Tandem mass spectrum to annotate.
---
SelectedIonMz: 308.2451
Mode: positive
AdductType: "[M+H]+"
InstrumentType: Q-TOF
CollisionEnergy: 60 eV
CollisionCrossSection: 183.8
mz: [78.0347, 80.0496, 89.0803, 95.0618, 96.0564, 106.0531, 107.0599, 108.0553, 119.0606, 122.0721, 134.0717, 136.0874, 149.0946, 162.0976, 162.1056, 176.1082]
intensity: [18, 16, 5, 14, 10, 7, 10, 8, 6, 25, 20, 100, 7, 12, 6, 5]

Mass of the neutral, [M+H]+ basis: 308.2451 - 1.0073 = 307.2378 Da
Note: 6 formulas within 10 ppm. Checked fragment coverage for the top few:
C13H30FN5O2 -1.7 ppm, 36%
C16H29N5O +2.0 ppm, 94%
C14H34N3O2P -3.4 ppm, 10%
The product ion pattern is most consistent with C16H29N5O (mass error +2.0 ppm, RDBE 5).
Fragment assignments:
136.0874 C7H10N3+, loss of C9H20N2O
134.0717 C7H8N3+, loss of C9H22N2O
122.0721 C6H8N3+, loss of C10H22N2O
108.0553 C5H6N3+, loss of C11H24N2O
95.0618 C5H7N2+, loss of C11H23N3O
80.0496 C5H6N+, loss of C11H24N4O
78.0347 C5H4N+, loss of C11H26N4O
Each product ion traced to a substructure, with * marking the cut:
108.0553 *NCc1cnc(*)nc1
95.0618 *Cc1cnc(*)nc1
Formula C16H29N5O - structure COCC(NCc1cnc(N2CCN(C)CC2)nc1)C(C)C.
